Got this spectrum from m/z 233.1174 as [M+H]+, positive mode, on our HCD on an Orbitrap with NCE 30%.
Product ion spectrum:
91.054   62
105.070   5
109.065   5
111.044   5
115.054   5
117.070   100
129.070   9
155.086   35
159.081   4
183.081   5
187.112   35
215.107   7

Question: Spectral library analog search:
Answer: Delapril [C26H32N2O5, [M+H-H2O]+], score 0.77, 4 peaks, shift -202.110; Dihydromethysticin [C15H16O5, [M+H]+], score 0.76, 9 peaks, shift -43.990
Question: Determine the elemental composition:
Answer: C14H16O3
Question: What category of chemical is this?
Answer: Phenylpropanoids and polyketides > Kavalactones
Question: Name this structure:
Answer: Dihydrokavain
Question: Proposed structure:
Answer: COC1=CC(=O)OC(CCc2ccccc2)C1
Question: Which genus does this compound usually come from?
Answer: Piper
